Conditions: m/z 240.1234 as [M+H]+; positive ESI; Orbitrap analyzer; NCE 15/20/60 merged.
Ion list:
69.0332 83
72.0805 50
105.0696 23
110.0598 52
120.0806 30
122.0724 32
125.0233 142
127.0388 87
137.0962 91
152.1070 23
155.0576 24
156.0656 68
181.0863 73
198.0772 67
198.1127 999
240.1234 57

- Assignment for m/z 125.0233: C6H5O3+
- Losses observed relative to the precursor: C2H2O (ketene) to 198.1127
- Top-ranked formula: C12H17NO4
- Degrees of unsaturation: 5
- Chemical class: Organoheterocyclic compounds > Pyrans > Pyranones and derivatives
- Contained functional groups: amide, methoxy
- What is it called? Campyrone C
- Deduced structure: COc1cc(C(NC(C)=O)C(C)C)oc(=O)c1
